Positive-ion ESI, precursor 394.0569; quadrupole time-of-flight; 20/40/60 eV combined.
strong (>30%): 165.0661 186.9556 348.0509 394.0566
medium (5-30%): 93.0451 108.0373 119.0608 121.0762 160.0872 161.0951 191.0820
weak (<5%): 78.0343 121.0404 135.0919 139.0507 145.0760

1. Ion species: [M+H]+
2. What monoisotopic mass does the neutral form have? 393.0488
3. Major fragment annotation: 348.0509 C16H16BrFN3+; 186.9556 C7H5BrF+; 165.0661 C8H9N2O2+
4. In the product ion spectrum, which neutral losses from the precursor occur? CH2O2 (formic acid (or H2O + CO)) to 348.0509
5. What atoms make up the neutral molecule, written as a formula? C17H17BrFN3O2
6. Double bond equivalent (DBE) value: 10
7. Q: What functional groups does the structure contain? carboxylic acid, tertiary amine, aniline nitrogen, benzene ring, pyridine, piperazine, aryl fluoride
8. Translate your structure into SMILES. O=C(O)c1cccc(N2CCN(Cc3cc(Br)ccc3F)CC2)n1
